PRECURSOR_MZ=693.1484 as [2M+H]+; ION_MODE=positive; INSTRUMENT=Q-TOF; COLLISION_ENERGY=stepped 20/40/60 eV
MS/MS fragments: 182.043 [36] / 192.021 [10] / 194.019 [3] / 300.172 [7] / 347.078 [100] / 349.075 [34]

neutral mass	346.0696
formula	C15H14ClF3N2O2
precursor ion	C30H29Cl2F6N4O4+
fragments	182.043 C6H7F3NO2+
groups	amide, alcohol, benzene ring, indole, pyrrolidine, trifluoromethyl, aryl chloride
name	1-(5-chloro-2-methyl-1H-indole-3-carbonyl)-3-(trifluoromethyl)pyrrolidin-3-ol
smiles	Cc1[nH]c2ccc(Cl)cc2c1C(=O)N1CCC(O)(C(F)(F)F)C1
